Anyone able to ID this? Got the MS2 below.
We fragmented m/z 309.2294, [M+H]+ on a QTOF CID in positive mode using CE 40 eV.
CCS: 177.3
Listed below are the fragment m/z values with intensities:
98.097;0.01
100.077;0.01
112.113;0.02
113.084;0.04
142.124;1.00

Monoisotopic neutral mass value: 308.2212
Parent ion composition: C16H29N4O2+
Interpreted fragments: 142.124 C8H16NO+
Give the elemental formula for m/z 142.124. C8H16NO+
Which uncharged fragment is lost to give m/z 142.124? C8H13N3O
Determine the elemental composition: C16H28N4O2
Number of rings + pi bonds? 5
Substructures: amide, tertiary amine, morpholine, pyrazole
Give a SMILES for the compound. CCC1CN(C(C)C(=O)Nc2ccnn2C(C)CC)CCO1
